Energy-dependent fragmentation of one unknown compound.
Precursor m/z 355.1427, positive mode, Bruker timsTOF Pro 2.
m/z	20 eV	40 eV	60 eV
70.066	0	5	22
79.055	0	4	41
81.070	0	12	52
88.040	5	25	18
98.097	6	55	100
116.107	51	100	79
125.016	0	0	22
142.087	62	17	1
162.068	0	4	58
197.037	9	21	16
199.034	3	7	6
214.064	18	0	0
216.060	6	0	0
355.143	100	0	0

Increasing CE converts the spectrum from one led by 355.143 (C17H24ClN2O4+) to one led by 98.097 (C6H12N+).
1. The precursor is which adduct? [M+H]+
2. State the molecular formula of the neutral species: C17H23ClN2O4
3. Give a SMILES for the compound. OCC1CCCN(C(=O)NCCc2cc(Cl)c3c(c2)OCCO3)C1
